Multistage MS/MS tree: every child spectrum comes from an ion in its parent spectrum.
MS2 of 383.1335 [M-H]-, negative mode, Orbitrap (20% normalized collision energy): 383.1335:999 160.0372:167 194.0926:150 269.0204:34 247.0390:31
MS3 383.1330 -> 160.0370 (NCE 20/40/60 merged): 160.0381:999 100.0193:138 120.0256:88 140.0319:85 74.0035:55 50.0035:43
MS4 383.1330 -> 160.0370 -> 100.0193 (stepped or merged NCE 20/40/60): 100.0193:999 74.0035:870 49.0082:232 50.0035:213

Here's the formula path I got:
C17H18F3N4O3- -(C10H13N3O3)-> C7H5F3N- -(F3H3)-> C7H2N-
1. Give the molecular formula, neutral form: C17H19F3N4O3
2. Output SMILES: CN1C(=O)NC2(CCN(CC(=O)Nc3ccccc3C(F)(F)F)CC2)C1=O
